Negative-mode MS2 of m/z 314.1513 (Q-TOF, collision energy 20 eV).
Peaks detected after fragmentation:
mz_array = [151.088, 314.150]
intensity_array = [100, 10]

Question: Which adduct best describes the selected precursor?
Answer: [M-H]-
Question: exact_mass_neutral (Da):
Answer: 315.1583
Question: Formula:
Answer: C17H21N3O3
Question: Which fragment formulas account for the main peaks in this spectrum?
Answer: 151.088 C8H11N2O-
Question: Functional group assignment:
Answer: amide, alcohol, benzene ring, pyrazole
Question: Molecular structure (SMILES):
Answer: O=C(NCc1cccc(CO)c1)C1CCCOC1c1cn[nH]c1
Question: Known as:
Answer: (2R,3R)-N-{[3-(hydroxymethyl)phenyl]methyl}-2-(1H-pyrazol-4-yl)oxane-3-carboxamide
